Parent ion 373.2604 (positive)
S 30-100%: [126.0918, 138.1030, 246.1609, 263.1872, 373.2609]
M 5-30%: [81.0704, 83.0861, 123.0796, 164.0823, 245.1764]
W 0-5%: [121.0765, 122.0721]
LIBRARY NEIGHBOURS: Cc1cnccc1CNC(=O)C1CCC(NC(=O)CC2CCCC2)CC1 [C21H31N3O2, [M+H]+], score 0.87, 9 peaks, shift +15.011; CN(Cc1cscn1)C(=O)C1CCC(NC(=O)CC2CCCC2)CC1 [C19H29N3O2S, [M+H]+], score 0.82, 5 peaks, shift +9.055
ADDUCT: [M+H]+
NEUTRAL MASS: 372.2525
CANDIDATE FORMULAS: C13H34ClFN8O (+0.8 ppm), C18H33FN4O3 (-1.5 ppm), C21H32N4O2 (+1.6 ppm), C15H34F2N4O4 (-4.5 ppm), C21H37FO2S (+8.8 ppm); 25 CHNOPSFCl formulas within 10 ppm
FORMULA: C21H32N4O2
SMILES: CC(C)c1ncc(NC(=O)C2CCC(NC(=O)CC3CCCC3)CC2)cn1
INSTRUMENT: Bruker timsTOF Pro 2
COLLISION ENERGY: 20/40/60 eV combined
CCS: 202.0
